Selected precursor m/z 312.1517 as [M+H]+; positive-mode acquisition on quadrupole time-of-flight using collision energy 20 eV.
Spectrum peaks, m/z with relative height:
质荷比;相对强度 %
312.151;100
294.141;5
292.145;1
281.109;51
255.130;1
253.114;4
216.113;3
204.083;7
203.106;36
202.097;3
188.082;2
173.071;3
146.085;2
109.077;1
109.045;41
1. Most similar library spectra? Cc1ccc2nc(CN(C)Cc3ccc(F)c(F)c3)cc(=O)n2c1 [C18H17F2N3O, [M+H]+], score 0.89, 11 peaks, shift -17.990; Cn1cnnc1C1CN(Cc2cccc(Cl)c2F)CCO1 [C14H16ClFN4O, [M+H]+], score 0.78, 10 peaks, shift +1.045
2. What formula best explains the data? C18H18FN3O
3. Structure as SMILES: Cc1ccc2nc(CN(C)Cc3ccc(F)cc3)cc(=O)n2c1
